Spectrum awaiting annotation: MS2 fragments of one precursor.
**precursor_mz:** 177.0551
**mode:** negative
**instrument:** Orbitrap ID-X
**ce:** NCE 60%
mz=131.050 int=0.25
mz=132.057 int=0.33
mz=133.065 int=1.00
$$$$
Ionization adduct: [M-H]-. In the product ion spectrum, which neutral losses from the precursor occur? CO2 (carbon dioxide) to 133.065; CH2O2 (formic acid (or H2O + CO)) to 131.050. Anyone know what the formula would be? C10H10O3. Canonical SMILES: C1c2cccc(C)c2OC1C(=O)O.
